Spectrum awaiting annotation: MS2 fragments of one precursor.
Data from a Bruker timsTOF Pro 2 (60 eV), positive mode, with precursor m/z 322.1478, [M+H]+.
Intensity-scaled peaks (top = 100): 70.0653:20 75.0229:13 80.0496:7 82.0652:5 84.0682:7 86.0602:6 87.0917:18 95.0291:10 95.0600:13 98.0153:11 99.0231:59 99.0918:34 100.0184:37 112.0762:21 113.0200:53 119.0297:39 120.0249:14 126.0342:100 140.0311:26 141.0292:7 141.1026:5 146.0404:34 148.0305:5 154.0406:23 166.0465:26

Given [M+H]+, one obtains M = 322.1478 - 1.0073 = 321.1405 Da.
Neutral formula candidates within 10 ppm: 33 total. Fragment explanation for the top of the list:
C17H21ClFN3 -0.9 ppm, 72%
C15H17F2N5O +1.3 ppm, 99%
C18H16FN5 +4.8 ppm, 76%
C15H20FN5S -5.7 ppm, 76%
C17H20FNO4 +9.0 ppm, 67%
Note: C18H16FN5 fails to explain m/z 113.0200, but C15H17F2N5O accounts for it as C6H3F2+.
C15H17F2N5O was retained as the molecular formula: +1.3 ppm, RDBE 9, best fragment agreement.
Fragment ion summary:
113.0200 C6H3F2+, loss of C9H15N5O
112.0762 C6H10NO+, loss of C9H8F2N4
99.0918 C5H11N2+, loss of C10H7F2N3O
95.0600 C5H7N2+, loss of C10H11F2N3O
95.0291 C6H4F+, loss of C9H14FN5O
87.0917 C4H11N2+, loss of C11H7F2N3O
84.0682 C4H8N2+, loss of C11H10F2N3O
75.0229 C6H3+, loss of C9H15F2N5O
70.0653 C4H8N+, loss of C11H10F2N4O
Fragmentation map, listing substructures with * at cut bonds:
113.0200 *c1cc(F)ccc1F
112.0762 *CCN(CC*)C(C)=O
99.0918 *CN1CCN(*)CC1
95.0600 *CN1CCN(*)CC1
Conclusion: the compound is CC(=O)N1CCN(Cc2cn(-c3cc(F)ccc3F)nn2)CC1, formula C15H17F2N5O.
